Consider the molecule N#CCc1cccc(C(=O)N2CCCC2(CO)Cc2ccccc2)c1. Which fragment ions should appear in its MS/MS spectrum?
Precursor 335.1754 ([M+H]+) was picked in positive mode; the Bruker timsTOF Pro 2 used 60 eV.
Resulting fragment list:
129.0707: 5%; 128.0627: 5%; 116.0504: 100%; 91.0555: 22%; 89.0398: 33%
